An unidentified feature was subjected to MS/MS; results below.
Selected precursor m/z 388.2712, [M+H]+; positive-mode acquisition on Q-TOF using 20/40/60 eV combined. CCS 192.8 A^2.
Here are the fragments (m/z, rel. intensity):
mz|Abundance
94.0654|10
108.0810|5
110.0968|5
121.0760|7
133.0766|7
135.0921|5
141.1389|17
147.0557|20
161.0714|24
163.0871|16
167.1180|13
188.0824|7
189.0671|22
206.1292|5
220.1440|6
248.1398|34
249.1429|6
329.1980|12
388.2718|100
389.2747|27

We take [M+H]+, so the intact neutral weighs 388.2712 - 1.0073 = 387.2639 Da.
Even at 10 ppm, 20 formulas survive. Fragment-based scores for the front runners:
C12H35FN9O2P +1.0 ppm, 42%
C21H33N5O2 +1.3 ppm, 75%
C18H34FN5O3 -1.7 ppm, 34%
C16H34ClN9 +3.5 ppm, 67%
Fragment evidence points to C21H33N5O2; deviation +1.3 ppm, 8 rings plus double bonds.
Fragment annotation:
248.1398 C13H18N3O2+, loss of C8H16N2
189.0671 C10H9N2O2+, loss of C11H25N3
167.1180 C9H15N2O+, loss of C12H19N3O
163.0871 C9H11N2O+, loss of C12H23N3O
161.0714 C9H9N2O+, loss of C12H25N3O
147.0557 C8H7N2O+, loss of C13H27N3O
141.1389 C8H17N2+, loss of C13H17N3O2
Fragments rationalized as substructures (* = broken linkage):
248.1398 *C(=O)C1CCC(=O)N(CCC)C1c1cncn1C
167.1180 *C(=O)N1CC2CCN(C)CC2C1
141.1389 *N1CC2CCN(C)CC2C1
It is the C21H33N5O2 compound drawn as C1CC(C(=O)N2CC3CCN(C)CC3C2)C(c2cncn2C)N(CCC)C1=O.
